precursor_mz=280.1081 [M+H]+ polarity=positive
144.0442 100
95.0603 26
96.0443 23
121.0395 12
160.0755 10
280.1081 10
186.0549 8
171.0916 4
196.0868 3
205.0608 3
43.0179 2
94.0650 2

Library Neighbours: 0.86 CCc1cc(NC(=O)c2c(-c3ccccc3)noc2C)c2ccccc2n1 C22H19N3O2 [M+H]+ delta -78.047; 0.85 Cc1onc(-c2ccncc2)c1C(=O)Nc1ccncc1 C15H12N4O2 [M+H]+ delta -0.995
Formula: C16H13N3O2
Smiles: Cc1onc(-c2ccccc2)c1C(=O)Nc1ccncc1
Name: 5-methyl-3-phenyl-N-(pyridin-4-yl)-1,2-oxazole-4-carboxamide
Instrument: Orbitrap ID-X
Collision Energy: NCE 30
